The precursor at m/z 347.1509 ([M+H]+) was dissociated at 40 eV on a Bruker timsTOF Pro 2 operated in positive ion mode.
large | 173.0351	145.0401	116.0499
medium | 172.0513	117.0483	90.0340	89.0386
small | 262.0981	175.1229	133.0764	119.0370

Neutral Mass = 346.1430
Precursor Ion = C20H19N4O2+
Fragments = 173.0351 C9H5N2O2+, 172.0513 C9H6N3O+, 145.0401 C8H5N2O+, 116.0499 C8H6N+, 89.0386 C7H5+
Formula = C20H18N4O2
Rdbe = 14
Groups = amide, nitrile, benzene ring
Smiles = CC(C)N(Cc1ccc(C#N)cc1)C(=O)c1n[nH]c2ccccc2c1=O
